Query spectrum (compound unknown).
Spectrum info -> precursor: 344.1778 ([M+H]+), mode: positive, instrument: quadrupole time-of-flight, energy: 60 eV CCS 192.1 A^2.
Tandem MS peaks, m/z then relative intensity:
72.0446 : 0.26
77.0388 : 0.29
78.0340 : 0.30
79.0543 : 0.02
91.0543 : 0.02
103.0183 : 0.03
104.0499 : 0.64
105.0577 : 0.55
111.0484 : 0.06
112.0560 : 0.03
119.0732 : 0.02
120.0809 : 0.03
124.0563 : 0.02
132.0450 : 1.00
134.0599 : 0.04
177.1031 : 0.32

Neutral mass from [M+H]+: 344.1778 - 1.0073 = 343.1705 Da.
Of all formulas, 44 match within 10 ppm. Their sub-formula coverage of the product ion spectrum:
C16H23F2N3O3 -0.7 ppm, 100%
C12H22FN9S +0.7 ppm, 100%
C19H22FN3O2 +2.7 ppm, 100%
C14H23ClFN7 +5.2 ppm, 100%
C12H19F2N9O +7.2 ppm, 100%
Candidates C19H22FN3O2 and C16H23F2N3O3 share identical fragment coverage; final call C19H22FN3O2 (+2.7 ppm, RDBE 10).
Fragment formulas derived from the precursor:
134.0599 C8H8NO+, loss of C11H15FN2O
120.0809 C8H10N+, loss of C11H13FN2O2
112.0560 C6H7FN+, loss of C13H16N2O2
111.0484 C6H6FN+, loss of C13H17N2O2
105.0577 C7H7N+, loss of C12H16FN2O2
104.0499 C7H6N+, loss of C12H17FN2O2
77.0388 C6H5+, loss of C13H18FN3O2; phenyl
72.0446 C3H6NO+, loss of C16H17FN2O
Each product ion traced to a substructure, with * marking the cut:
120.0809 *c1ccc(N(*)CC)cc1
112.0560 *N(*)c1ccc(F)cc1
111.0484 *N(*)c1ccc(F)cc1
105.0577 *CNc1ccc(*)cc1
Structure: CCN(C(=O)CNc1ccc(C(=O)N(C)C)cc1)c1ccc(F)cc1 (C19H22FN3O2).
